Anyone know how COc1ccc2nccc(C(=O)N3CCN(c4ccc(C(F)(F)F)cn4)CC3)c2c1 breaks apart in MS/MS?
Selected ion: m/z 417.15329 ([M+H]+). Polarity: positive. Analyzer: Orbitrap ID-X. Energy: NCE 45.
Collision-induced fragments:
mz <- c(158.06001, 160.07561, 169.05792, 185.07063, 186.05496, 188.07030, 189.06308, 201.10289, 215.07967, 229.09724, 230.08997, 255.11264, 397.14676, 417.15295)
intensity <- c(263, 834, 28, 42, 999, 28, 50, 36, 45, 194, 29, 29, 100, 509)
